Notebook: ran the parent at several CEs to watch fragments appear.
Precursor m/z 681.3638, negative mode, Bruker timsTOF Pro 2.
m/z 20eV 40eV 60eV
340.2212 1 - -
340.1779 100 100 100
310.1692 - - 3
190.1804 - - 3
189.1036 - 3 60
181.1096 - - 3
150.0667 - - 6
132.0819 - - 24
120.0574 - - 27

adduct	[2M-H]-
fragments	340.1779 C18H22N5O2-; 189.1036 C11H13N2O-; 132.0819 C9H10N-; 120.0574 C6H6N3-
formula	C18H23N5O2
smiles	Cc1nc(C2CC2)ccc1C(=O)N(C)CC1OCCC1c1ncn[nH]1
